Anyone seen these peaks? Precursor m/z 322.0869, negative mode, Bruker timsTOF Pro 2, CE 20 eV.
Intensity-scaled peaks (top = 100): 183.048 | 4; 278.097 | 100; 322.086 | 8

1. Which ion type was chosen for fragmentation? [M-H]-
2. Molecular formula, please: C14H17N3O4S
3. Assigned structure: Cc1cc(C)c(S(=O)(=O)Nc2cnn(C)c2C(=O)O)c(C)c1
